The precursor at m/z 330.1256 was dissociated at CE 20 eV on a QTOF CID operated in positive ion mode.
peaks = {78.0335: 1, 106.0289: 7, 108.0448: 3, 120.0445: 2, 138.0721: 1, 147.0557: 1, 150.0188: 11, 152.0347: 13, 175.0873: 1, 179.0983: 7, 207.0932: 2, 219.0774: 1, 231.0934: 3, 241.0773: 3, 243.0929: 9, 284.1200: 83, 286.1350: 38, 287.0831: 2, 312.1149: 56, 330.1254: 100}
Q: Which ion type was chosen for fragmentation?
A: [M+H]+
Q: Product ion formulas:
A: 312.1149 C17H15FN3O2+; 286.1350 C16H17FN3O+; 284.1200 C16H15FN3O+; 241.0773 C14H10FN2O+; 179.0983 C10H12FN2+; 152.0347 C7H6NO3+; 150.0188 C7H4NO3+; 106.0289 C6H4NO+
Q: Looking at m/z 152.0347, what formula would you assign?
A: C7H6NO3+
Q: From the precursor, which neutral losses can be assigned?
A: H2O (water) to 312.1149, CO2 (carbon dioxide) to 286.1350, CH2O2 (formic acid (or H2O + CO)) to 284.1200
Q: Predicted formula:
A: C17H16FN3O3
Q: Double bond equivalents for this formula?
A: 11
Q: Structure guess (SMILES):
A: Fc1cccc(N2CCN(C(=O)c3ccc(C(=O)O)nc3)CC2)c1
